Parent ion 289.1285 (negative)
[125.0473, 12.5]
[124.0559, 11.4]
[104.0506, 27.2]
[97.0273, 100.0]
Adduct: [M-H]-
Formula: C12H17F3N4O
Smiles: O=c1nc(CN2CCC(C(F)(F)F)C3(CCC3)C2)[nH][nH]1
Instrument: Bruker timsTOF Pro 2
Collision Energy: 60 eV
Ccs: 186.8
